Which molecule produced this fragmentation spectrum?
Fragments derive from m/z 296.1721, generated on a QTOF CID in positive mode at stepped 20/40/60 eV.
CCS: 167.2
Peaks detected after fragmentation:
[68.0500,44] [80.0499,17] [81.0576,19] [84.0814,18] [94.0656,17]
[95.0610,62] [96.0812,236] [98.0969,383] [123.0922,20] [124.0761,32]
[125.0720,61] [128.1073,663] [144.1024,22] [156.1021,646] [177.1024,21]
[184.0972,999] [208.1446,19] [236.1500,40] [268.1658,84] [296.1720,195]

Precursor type [M+H]+; M(neutral) = 296.1721 - 1.0073 = 295.1648 Da.
Of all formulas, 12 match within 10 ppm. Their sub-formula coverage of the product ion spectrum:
C13H21N5O3 +1.3 ppm, 100%
C11H23F2N5S +2.0 ppm, 78%
C8H22ClN9O +4.2 ppm, 94%
C11H20F3N5O +9.6 ppm, 68%
Given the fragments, C13H21N5O3 is the most plausible formula (+1.3 ppm; RDBE 6).
Diagnostic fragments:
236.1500 C11H18N5O+, loss of C2H4O2
184.0972 C9H14NO3+, loss of C4H8N4
156.1021 C8H14NO2+, loss of C5H8N4O
128.1073 C7H14NO+, loss of C6H8N4O2
125.0720 C6H9N2O+, loss of C7H13N3O2
98.0969 C6H12N+, loss of C7H10N4O3
96.0812 C6H10N+, loss of C7H12N4O3
95.0610 C5H7N2+, loss of C8H15N3O3
68.0500 C4H6N+, loss of C9H16N4O3
Substructures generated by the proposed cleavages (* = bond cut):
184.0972 *C(=O)CN1CCCCC(OC)C1=O
156.1021 *CN1CCCCC(OC)C1=O
We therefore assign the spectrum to COC1CCCCN(CC(=O)NCc2cnnn2C)C1=O, a compound of formula C13H21N5O3.
The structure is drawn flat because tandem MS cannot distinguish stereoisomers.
